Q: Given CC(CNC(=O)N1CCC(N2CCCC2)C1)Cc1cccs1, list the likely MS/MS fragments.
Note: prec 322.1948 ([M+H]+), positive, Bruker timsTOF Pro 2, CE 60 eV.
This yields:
**+++ [30-100%]** 139.0873 [C7H11N2O+] 84.0815 [C5H10N+] 97.0112 [C5H5S+] 113.1079 [C6H13N2+] 96.0812 [C6H10N+]
**++ [5-30%]** 124.1130 [C8H14N+] 70.0662 [C4H8N+] 97.0400 [C4H5N2O+] 82.0656 [C5H8N+]
**+ [0-5%]** 85.0402 [C3H5N2O+] 167.1188 [C9H15N2O+] 94.0652 [C6H8N+] 137.0715 [C7H9N2O+] 137.0420 [C8H9S+] 111.0925 [C6H11N2+] 112.1128 [C7H14N+] 80.0500 [C5H6N+] 72.0813 [C4H10N+] 81.0574 [C5H7N+] 110.0965 [C7H12N+]
CCS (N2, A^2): 175.8
